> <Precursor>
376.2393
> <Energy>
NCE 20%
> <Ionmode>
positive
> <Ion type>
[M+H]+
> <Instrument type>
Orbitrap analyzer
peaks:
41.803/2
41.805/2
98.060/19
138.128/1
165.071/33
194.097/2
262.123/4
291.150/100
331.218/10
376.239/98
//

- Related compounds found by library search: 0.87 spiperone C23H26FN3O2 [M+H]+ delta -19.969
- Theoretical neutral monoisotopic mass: 375.2322
- Possible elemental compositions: C21H30FN3O2 (-0.5 ppm), C16H31ClFN7 (+1.8 ppm), C14H30FN9S (-2.3 ppm), C16H33N5O3S (+4.3 ppm), C19H35FNO3P (-4.9 ppm); 16 CHNOPSFCl formulas within 5 ppm
- Which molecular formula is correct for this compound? C21H30FN3O2
- Neutral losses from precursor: CH3NO (formamide (or NH3 + CO)) to 331.218, C5H11N (piperidine) to 291.150
- What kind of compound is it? Organic oxygen compounds > Organooxygen compounds > Carbonyl compounds
- Substructure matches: amide, ketone, tertiary amine, benzene ring, piperidine, aryl fluoride
- Output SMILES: NC(=O)C1(N2CCCCC2)CCN(CCCC(=O)c2ccc(F)cc2)CC1
- Exam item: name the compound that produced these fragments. Pipamperone
